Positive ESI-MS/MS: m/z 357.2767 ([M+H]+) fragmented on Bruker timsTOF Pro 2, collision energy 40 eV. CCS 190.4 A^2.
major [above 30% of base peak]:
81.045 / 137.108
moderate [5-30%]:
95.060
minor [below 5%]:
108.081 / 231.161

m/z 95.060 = C5H7N2+
Which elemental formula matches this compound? C20H32N6
Resolved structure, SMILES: n1ccn(C)c1CN(Cc1cnn(CC(C)C)c1)C1CC12CCNCC2
